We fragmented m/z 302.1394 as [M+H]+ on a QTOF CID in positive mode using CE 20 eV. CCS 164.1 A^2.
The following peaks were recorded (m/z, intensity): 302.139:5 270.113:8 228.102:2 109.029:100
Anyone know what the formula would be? C17H19NO4
Write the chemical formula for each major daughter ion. 270.113 C16H16NO3+; 109.029 C6H5O2+
Report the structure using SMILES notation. COC(=O)CCN(C(=O)c1ccoc1C)c1ccccc1C
